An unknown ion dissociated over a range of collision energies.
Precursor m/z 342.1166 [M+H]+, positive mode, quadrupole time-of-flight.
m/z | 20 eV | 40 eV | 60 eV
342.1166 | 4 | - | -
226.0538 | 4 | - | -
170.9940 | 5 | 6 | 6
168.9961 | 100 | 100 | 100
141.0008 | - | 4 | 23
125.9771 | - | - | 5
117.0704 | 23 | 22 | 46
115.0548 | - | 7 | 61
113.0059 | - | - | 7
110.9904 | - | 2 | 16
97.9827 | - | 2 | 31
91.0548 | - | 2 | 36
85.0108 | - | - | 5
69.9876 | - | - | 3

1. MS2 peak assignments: 168.9961 C7H5O3S+; 141.0008 C6H5O2S+; 117.0704 C9H9+; 115.0548 C9H7+; 110.9904 C5H3OS+; 97.9827 C4H2OS+; 91.0548 C7H7+
2. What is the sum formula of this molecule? C19H19NO3S
3. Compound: methyl 5-[cyclopropyl(2,3-dihydro-1H-inden-2-yl)carbamoyl]thiophene-2-carboxylate
4. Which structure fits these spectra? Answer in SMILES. COC(=O)c1ccc(C(=O)N(C2CC2)C2Cc3ccccc3C2)s1
